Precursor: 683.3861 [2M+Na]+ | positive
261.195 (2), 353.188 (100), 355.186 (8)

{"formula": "C16H30N2O3S", "smiles": "N1(C(CCCC)C(=O)NC2CCCC(C)C2)CCCS1(=O)=O", "instrument": "Bruker timsTOF Pro 2", "collision_energy": "60 eV", "ccs": "266.6"}
